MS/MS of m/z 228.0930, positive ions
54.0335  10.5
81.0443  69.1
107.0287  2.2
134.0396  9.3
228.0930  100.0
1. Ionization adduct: [M+H]+
2. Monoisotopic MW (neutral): 227.0859
3. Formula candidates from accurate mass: C6H18N3O2PS (0.0 ppm), C13H10FN3 (-0.7 ppm), C7H18ClN3OS (-0.8 ppm), C5H14FN5O2S (+2.2 ppm)
4. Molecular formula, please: C13H10FN3
5. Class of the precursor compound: Benzene and substituted derivatives / Benzonitriles
6. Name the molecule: osilodrostat
7. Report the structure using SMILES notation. c1c(C#N)ccc(C2CCc3cncn32)c1F
8. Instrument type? Orbitrap ID-X
9. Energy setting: stepped or merged NCE 15/20/45/60
